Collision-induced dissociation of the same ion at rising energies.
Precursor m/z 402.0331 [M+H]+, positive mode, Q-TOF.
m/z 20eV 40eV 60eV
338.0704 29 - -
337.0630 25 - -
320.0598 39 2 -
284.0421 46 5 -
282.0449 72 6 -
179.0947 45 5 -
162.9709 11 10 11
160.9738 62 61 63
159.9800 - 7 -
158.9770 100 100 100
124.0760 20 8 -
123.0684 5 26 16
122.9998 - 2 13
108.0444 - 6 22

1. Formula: C17H17Cl2NO4S
2. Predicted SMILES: COc1ccccc1NC(=O)C(C)S(=O)(=O)Cc1ccc(Cl)cc1Cl
